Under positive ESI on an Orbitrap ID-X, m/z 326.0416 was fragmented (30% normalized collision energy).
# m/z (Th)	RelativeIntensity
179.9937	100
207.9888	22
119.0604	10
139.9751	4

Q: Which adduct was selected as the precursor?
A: [M+H]+
Q: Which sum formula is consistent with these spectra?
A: C16H11N3OS2
Q: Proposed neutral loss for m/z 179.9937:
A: C8H6N2O
Q: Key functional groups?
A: benzene ring, thiophene, thiazole
Q: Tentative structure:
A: c1ccc(-c2noc(Cc3nc(-c4cccs4)cs3)n2)cc1
